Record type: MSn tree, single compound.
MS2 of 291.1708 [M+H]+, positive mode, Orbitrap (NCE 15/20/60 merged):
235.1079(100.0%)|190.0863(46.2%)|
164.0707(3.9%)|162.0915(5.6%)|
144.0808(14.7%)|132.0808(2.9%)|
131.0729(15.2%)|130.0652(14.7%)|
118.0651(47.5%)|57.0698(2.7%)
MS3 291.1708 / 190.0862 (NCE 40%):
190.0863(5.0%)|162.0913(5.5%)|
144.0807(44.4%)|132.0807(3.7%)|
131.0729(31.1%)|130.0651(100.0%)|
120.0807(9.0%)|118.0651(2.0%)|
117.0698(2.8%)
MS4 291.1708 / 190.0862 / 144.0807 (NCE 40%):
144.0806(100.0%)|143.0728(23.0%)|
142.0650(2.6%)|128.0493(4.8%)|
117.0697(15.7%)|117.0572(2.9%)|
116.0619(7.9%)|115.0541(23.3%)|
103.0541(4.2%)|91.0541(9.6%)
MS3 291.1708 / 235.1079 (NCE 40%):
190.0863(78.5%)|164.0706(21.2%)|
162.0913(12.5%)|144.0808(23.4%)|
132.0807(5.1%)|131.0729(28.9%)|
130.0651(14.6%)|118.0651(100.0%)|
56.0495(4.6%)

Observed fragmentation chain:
C16H23N2O3+, minus C5H11NO gives C11H12NO2+, minus CH2O2 gives C10H10N+
C16H23N2O3+, minus C4H8 gives C12H15N2O3+
1. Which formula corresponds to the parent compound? C16H22N2O3
2. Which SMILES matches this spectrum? CC(C)(C)OC(=O)CN1C(=O)C(N)CCc2ccccc21
